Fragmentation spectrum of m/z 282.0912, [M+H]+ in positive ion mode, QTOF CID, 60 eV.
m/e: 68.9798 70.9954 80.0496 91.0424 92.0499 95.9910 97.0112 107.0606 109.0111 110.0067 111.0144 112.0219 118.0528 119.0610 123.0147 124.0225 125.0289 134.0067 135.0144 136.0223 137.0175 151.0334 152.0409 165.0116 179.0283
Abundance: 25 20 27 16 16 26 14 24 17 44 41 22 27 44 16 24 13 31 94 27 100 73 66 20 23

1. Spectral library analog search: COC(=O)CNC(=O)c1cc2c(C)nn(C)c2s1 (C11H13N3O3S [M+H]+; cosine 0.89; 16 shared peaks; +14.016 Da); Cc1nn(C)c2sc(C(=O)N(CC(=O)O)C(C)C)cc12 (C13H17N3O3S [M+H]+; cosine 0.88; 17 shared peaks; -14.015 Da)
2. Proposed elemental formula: C12H15N3O3S
3. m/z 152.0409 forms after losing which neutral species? C5H8NO3
4. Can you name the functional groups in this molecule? ester, amide, thiophene, pyrazole
5. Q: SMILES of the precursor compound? CCOC(=O)CNC(=O)c1cc2c(C)nn(C)c2s1
6. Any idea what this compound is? ethyl 2-({1,3-dimethyl-1H-thieno[2,3-c]pyrazol-5-yl}formamido)acetate
